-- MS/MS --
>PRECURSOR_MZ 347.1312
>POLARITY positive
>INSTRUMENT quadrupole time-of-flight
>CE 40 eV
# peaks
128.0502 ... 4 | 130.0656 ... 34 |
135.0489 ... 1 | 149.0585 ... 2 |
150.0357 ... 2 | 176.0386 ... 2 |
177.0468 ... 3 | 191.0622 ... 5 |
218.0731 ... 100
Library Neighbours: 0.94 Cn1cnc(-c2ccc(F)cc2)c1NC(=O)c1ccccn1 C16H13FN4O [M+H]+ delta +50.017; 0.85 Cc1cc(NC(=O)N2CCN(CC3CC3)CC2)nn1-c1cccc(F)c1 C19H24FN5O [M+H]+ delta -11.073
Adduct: [M+H]+
Formula: C20H15FN4O
Fragments: 218.0731 C11H9FN3O+, 130.0656 C9H8N+
Smiles: Cn1cnc(-c2ccc(F)cc2)c1NC(=O)c1nccc2ccccc12
